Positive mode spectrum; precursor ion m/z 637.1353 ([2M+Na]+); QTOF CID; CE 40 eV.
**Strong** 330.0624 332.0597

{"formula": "C14H14ClN3O3", "precursor_ion": "C28H28Cl2N6NaO6+", "smiles": "Cc1ccc(NC(=O)CCn2[nH]c(=O)ccc2=O)cc1Cl"}
